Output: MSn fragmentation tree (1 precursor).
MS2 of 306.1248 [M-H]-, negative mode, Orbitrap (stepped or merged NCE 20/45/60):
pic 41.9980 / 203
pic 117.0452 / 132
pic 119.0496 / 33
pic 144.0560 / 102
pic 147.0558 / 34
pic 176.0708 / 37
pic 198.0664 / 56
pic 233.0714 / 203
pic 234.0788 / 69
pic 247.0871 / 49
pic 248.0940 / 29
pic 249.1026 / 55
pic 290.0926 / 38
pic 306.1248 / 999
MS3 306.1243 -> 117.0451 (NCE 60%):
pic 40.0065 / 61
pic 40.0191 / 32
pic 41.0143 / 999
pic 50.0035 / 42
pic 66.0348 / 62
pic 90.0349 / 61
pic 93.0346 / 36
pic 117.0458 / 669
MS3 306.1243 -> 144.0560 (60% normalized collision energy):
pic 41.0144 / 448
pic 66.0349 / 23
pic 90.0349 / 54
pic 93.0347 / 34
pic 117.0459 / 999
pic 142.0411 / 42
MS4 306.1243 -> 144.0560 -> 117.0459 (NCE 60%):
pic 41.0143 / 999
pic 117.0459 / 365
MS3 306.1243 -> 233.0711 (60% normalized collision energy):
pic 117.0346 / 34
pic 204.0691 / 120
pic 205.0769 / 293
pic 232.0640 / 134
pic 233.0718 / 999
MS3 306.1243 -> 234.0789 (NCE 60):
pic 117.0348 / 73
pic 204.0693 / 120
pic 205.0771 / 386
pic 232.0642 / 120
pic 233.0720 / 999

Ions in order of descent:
C18H16N3O2- -(C11H11NO2)-> C7H5N2-
C18H16N3O2- -(C10H10O2)-> C8H6N3- -(CHN)-> C7H5N2-
C18H16N3O2- -(C3H7NO)-> C15H9N2O-
C18H16N3O2- -(C3H6NO)-> C15H10N2O-
Formula: C18H17N3O2. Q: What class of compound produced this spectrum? Organoheterocyclic compounds > Benzodiazepines. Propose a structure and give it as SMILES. C12=C(C(=O)NC1)C(c1ccc(OC)cc1)Nc1ccccc1N2.
